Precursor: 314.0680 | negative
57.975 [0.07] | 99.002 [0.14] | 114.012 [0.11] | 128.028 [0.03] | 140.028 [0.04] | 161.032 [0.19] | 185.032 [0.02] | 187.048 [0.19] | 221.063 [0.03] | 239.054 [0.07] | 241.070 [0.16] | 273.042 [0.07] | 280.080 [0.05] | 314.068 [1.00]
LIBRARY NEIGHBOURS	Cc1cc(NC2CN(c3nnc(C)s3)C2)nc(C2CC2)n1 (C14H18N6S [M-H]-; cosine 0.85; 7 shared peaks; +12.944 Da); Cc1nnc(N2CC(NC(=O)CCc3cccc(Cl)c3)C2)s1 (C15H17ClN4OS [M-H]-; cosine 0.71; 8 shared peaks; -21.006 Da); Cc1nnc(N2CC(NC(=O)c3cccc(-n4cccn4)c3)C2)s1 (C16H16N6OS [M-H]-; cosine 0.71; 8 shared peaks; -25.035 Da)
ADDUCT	[M-H]-
FORMULA	C12H12F3N5S
SMILES	Cc1nnc(N2CC(Nc3ccc(C(F)(F)F)cn3)C2)s1
NAME	N-[1-(5-Methyl-1,3,4-thiadiazol-2-yl)azetidin-3-yl]-5-(trifluoromethyl)pyridin-2-amine
INSTRUMENT	Orbitrap ID-X
COLLISION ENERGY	NCE 20
